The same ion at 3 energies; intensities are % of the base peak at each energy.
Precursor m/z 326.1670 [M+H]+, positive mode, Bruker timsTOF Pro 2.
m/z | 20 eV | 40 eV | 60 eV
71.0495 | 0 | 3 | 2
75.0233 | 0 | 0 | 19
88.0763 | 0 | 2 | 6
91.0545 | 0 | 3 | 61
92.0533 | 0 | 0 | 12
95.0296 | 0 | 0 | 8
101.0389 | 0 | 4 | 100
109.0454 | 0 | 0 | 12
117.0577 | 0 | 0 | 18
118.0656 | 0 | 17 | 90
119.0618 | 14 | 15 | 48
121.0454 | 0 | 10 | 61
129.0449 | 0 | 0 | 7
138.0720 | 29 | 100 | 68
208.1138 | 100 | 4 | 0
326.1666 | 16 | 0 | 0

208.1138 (C12H15FNO+) is most intense at low collision energy but is overtaken by 101.0389 (C8H5+) at high collision energy.
- Main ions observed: 208.1138 C12H15FNO+; 138.0720 C8H9FN+; 121.0454 C8H6F+; 118.0656 C8H8N+; 117.0577 C8H7N+; 109.0454 C7H6F+; 101.0389 C8H5+; 91.0545 C7H7+
- Empirical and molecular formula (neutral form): C19H20FN3O
- What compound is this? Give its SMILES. CCCC(=O)NC(Cn1cnc2ccccc21)c1ccc(F)cc1
- Library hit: N-[2-(1H-1,3-benzodiazol-1-yl)-1-(4-fluorophenyl)ethyl]butanamide
